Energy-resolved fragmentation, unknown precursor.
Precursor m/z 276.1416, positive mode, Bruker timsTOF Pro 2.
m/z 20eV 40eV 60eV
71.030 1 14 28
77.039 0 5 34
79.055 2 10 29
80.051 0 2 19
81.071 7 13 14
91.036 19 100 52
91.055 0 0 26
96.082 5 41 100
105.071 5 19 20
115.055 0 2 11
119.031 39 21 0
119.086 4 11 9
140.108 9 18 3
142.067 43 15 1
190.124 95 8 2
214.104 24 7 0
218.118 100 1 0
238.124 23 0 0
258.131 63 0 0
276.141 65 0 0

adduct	[M+H]+
formula	C13H19F2NO3
smiles	CC1(C(=O)N2CCCC(CCC(=O)O)C2)CC1(F)F
